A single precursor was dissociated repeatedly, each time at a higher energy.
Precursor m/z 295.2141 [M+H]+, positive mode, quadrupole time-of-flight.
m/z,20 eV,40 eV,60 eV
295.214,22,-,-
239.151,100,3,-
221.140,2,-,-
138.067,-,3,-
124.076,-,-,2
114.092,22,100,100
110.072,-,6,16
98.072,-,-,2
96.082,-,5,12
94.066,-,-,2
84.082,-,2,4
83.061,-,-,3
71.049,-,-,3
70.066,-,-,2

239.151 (C11H19N4O2+) dominates at low energy and 114.092 (C6H12NO+) at high energy.
For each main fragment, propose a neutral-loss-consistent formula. 239.151 C11H19N4O2+, 114.092 C6H12NO+, 110.072 C5H8N3+, 96.082 C6H10N+. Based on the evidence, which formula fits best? C15H26N4O2. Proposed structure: Cc1cc(NC(=O)CN2CCC(O)CC2)n(C(C)(C)C)n1. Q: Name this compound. N-(1-tert-butyl-3-methyl-1H-pyrazol-5-yl)-2-(4-hydroxypiperidin-1-yl)acetamide.
